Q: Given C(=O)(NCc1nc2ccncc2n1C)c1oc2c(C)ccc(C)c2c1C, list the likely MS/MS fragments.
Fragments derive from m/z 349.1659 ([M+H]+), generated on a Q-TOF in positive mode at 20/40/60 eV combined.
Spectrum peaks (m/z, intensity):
# Peak m/z	Abund %	assignment
349.167	100.0	C20H21N4O2+
331.156	15.7	C20H19N4O+
316.132	15.9	C19H16N4O+
315.124	6.6	C19H15N4O+
288.114	2.5
198.091	2.6	C13H12NO+
187.075	2.7	C12H11O2+
173.096	3.1
162.091	39.0	C10H12NO+
161.083	7.0	C8H9N4+
158.070	2.6
147.067	58.2	C7H7N4+
146.072	3.5	C8H8N3+
134.072	9.8	C7H8N3+
132.056	4.2	C7H6N3+
120.056	11.8	C6H6N3+
93.045	2.1
